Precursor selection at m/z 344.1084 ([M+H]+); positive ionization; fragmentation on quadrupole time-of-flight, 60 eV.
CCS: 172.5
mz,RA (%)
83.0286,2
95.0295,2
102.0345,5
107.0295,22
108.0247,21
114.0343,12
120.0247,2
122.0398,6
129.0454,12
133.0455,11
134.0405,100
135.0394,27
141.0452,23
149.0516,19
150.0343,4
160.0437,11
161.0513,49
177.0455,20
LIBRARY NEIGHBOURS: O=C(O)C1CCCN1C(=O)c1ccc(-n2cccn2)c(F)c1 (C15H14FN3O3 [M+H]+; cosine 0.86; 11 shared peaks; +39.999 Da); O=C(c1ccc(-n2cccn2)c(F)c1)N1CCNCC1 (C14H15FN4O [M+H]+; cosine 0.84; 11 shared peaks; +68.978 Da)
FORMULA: C14H18FN3O4S
RDBE: 7
SMILES: c1(-n2cccn2)ccc(S(=O)(=O)N(C)CC(O)COC)cc1F
